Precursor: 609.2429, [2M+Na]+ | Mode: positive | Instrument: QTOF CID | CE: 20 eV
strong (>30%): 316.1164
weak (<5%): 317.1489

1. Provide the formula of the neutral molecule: C15H19NO5
2. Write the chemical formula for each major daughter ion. 316.1164 C15H19NNaO5+
